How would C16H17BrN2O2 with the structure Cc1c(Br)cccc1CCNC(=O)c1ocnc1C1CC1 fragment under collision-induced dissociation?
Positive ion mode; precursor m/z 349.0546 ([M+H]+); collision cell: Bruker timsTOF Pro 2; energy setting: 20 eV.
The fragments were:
large (over 30%): m/z 136.0398, 196.9964, 349.0554
medium (5 to 30%): m/z 108.0451, 118.0785
small (up to 5%): m/z 80.0505, 153.0664
